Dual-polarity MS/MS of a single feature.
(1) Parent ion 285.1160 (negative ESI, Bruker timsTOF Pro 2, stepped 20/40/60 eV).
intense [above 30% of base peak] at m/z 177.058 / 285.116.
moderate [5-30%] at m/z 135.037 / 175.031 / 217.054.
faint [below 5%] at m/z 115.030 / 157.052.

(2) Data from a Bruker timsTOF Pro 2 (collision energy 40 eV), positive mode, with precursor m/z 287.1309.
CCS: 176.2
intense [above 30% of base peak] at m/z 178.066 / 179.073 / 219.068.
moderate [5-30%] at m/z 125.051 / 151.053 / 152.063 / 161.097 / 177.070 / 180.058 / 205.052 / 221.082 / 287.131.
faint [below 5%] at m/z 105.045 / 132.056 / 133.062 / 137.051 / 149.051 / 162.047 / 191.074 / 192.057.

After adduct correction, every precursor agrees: 286.1233 from 285.1160 as [M-H]-, 286.1236 from 287.1309 as [M+H]+.
Anyone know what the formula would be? C15H15FN4O. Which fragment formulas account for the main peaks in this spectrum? from the [M-H]- precursor, 217.054 C10H6FN4O-, 177.058 C8H6FN4-, 157.052 C8H5N4-. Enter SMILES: O=C(CC1C=CCC1)Nc1ccc(-n2cncn2)c(F)c1.
